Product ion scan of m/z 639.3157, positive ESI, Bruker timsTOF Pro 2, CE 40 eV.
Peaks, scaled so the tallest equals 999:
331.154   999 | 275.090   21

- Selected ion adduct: [2M+Na]+
- Which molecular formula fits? C18H20N4O
- What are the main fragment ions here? 331.154 C18H20N4NaO+
- Suggested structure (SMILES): CC(C)(C)n1nc(C(=O)Nc2ccccc2C#N)cc1C1CC1
- Give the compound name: 1-tert-butyl-N-(2-cyanophenyl)-5-cyclopropyl-1H-pyrazole-3-carboxamide
